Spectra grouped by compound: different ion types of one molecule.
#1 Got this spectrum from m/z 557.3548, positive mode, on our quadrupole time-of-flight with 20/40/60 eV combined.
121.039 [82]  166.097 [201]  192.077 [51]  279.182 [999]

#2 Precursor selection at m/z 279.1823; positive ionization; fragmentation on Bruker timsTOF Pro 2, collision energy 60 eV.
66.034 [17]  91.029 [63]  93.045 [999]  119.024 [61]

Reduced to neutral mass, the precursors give 278.1738 from 557.3548 as [2M+H]+, 278.1750 from 279.1823 as [M+H]+.
From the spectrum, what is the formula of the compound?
C14H22N4O2
Base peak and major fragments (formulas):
from the [2M+H]+ precursor, 279.182 C14H23N4O2+, 192.077 C9H10N3O2+, 166.097 C8H12N3O+, 121.039 C6H5N2O+
What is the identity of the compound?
N,N-dimethyl-6-{[(pentan-3-yl)carbamoyl]amino}pyridine-2-carboxamide
Candidate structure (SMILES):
CCC(CC)NC(=O)Nc1cccc(C(=O)N(C)C)n1
